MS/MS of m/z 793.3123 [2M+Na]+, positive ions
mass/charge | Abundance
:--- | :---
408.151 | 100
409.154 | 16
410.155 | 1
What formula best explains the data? C18H22F3N3O3. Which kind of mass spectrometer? Bruker timsTOF Pro 2. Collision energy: 40 eV. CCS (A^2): 251.8.
